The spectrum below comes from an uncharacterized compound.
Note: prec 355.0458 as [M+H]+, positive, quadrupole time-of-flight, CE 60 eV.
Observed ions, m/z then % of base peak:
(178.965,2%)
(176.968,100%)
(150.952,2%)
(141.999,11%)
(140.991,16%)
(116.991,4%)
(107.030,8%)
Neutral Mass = 354.0372
Formula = C13H17Cl2FN2O2S
Smiles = CCS(=O)(=O)N1CCN(Cc2ccc(F)c(Cl)c2Cl)CC1
